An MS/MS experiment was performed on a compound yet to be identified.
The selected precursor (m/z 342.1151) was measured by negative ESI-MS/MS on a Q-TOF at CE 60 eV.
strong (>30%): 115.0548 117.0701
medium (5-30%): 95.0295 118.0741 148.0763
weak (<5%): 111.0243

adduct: [M-H]-
precursor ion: C19H17FNO4-
formula: C19H18FNO4
smiles: COc1ccc(F)cc1C(=O)N1CC(C(=O)O)C(c2ccccc2)C1
